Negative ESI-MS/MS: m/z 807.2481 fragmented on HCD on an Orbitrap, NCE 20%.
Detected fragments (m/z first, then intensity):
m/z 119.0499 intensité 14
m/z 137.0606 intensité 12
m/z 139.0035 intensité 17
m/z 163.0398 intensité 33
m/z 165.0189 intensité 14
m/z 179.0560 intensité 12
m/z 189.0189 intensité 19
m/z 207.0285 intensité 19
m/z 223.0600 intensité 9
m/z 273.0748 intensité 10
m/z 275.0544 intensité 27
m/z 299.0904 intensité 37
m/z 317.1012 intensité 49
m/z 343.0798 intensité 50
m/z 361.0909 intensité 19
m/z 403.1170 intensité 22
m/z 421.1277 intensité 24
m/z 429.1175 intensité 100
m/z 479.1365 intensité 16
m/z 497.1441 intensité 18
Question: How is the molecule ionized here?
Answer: [M-H]-
Question: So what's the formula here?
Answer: C41H44O17
Question: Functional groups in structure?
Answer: ester, phenol, alcohol, glycoside, benzene ring
Question: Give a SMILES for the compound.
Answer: O=C(C=Cc1ccccc1)OCC=C1C(OC2OC(CO)C(O)C(O)C2O)OC=C(C(=O)OCCc2ccc(O)c(O)c2)C1CC(=O)OCCc1ccc(O)c(O)c1
